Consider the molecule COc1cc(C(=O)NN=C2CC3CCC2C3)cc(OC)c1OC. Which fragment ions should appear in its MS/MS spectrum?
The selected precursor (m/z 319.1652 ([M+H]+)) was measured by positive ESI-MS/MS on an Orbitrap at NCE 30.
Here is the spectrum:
         m/e            I   annotation
======================================
     67.0541           18        C5H7+
     81.0698           10        C6H9+
     91.0542            4        C7H7+
    108.0807            9      C7H10N+
    110.0963            2      C7H12N+
    151.0865           23    C8H11N2O+
    154.0624           25     C8H10O3+
    169.0859           33     C9H13O3+
    194.0812           56   C10H12NO3+
    195.0652          100    C10H11O4+
    197.0683            4    C9H11NO4+
    211.0840            5   C10H13NO4+
    212.0919            9   C10H14NO4+
    319.1652           68  C17H23N2O4+
